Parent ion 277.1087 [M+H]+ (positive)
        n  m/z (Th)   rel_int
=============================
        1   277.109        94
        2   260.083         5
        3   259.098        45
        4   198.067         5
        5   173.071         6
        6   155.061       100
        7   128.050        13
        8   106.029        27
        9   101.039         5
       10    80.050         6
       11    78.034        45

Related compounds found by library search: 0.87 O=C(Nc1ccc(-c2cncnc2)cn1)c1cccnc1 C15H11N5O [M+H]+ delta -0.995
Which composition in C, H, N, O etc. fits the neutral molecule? C16H12N4O
Annotated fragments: 260.083 C16H10N3O+; 259.098 C16H11N4+; 198.067 C11H8N3O+; 155.061 C10H7N2+; 106.029 C6H4NO+; 80.050 C5H6N+; 78.034 C5H4N+
What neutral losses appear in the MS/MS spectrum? H3N (ammonia) to 260.083; H2O (water) to 259.098
Please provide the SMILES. O=C(Nc1ccc(-c2ccccn2)cn1)c1cccnc1
Which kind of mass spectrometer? Bruker timsTOF Pro 2
Energy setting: 20/40/60 eV combined
CCS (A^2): 165.8
